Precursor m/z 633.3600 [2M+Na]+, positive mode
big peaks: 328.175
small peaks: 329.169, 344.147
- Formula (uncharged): C15H23N5O2
- Identify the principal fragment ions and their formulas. 328.175 C15H23N5NaO2+
- Which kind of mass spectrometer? Bruker timsTOF Pro 2
- Collision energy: 20/40/60 eV combined
- Collision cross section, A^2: 245.6
